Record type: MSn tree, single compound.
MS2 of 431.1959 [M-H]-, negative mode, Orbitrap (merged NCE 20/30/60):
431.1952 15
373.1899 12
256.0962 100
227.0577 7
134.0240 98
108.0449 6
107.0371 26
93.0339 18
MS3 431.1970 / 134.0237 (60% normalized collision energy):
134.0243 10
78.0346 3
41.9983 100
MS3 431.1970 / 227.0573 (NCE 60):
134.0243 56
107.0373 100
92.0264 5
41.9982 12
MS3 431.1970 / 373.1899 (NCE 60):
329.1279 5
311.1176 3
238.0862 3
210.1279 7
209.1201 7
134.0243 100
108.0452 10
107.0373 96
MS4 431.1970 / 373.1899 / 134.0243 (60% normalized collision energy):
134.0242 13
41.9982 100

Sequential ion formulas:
C26H27N2O4-, minus C19H23NO2 gives C7H4NO2-
C26H27N2O4-, minus C13H18NO gives C13H9NO3-
C26H27N2O4-, minus C2H2O2 gives C24H25N2O2-, minus C17H21N gives C7H4NO2-
Question: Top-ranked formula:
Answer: C26H28N2O4
Question: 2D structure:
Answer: N(C(=O)COc1ccc(C(=O)Nc2ccccc2OCC)cc1)c1ccccc1C(C)C
